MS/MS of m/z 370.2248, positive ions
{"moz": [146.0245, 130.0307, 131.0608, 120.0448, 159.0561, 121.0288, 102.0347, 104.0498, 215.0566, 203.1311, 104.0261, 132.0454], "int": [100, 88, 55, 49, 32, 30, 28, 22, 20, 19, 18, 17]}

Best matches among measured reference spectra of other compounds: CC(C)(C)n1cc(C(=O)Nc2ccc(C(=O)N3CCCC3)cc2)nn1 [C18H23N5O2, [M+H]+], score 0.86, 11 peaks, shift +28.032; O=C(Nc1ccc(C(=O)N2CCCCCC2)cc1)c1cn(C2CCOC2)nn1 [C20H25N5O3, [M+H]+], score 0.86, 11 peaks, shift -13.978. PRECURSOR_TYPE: [M+H]+. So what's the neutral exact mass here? 369.2165. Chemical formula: C20H27N5O2. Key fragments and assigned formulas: 215.0566 C10H7N4O2+; 159.0561 C9H7N2O+; 146.0245 C8H4NO2+; 131.0608 C8H7N2+; 130.0307 C8H4NO+; 120.0448 C7H6NO+; 104.0498 C7H6N+; 102.0347 C7H4N+. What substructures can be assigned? amide; benzene ring; piperidine. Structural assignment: CC1CCCCN1C(=O)c1ccc(NC(=O)c2cn(C(C)(C)C)nn2)cc1. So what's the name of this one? 1-tert-butyl-N-[4-(2-methylpiperidine-1-carbonyl)phenyl]-1H-1,2,3-triazole-4-carboxamide. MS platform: Bruker timsTOF Pro 2. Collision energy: 60 eV. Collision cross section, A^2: 204.0.
